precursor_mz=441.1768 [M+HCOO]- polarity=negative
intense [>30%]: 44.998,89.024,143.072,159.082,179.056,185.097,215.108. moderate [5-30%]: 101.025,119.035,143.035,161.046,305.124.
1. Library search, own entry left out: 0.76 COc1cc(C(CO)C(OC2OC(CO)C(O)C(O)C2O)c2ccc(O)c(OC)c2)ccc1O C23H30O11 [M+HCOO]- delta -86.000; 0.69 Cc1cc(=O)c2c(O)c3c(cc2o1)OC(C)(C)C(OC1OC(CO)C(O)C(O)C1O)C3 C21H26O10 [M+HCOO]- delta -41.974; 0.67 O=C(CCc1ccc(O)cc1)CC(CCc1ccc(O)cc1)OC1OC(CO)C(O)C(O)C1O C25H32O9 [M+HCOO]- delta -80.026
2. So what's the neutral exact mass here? 396.1784
3. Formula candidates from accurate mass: C23H31Cl2F (-0.2 ppm), C20H28O8 (+0.5 ppm), C14H26F6N4S (+0.9 ppm), C14H30ClN6O3P (-4.9 ppm); 54 CHNOPSFCl formulas within 5 ppm
4. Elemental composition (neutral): C20H28O8
5. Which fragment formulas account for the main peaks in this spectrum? 215.108 C14H15O2-; 185.097 C13H13O-; 179.056 C6H11O6-; 159.082 C11H11O-; 89.024 C3H5O3-
6. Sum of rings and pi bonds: 7
7. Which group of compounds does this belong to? Fatty Acyls
8. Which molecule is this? Lobetyolin
9. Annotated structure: CC=CC#CC#CC(O)C(C=CCCCO)OC1OC(CO)C(O)C(O)C1O
10. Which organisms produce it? Platycodon grandiflorus, Codonopsis pilosula and others
11. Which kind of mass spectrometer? Orbitrap ID-X
12. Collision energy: NCE 15
